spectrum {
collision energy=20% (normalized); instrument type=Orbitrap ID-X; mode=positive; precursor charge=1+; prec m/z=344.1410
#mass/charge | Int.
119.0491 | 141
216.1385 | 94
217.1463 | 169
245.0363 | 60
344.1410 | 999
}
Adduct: [M+H]+
Neutral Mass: 343.1339
Formula: C20H22ClNO2
Fragments: 245.0363 C14H10ClO2+; 217.1463 C14H19NO+; 216.1385 C14H18NO+; 119.0491 C8H7O+
Smiles: c1(COc2ccccc2Cl)cccc(C(=O)N2CCCCC2C)c1
Name: 2-chlorophenyl 3-[(2-methyl-1-piperidinyl)carbonyl]benzyl ether
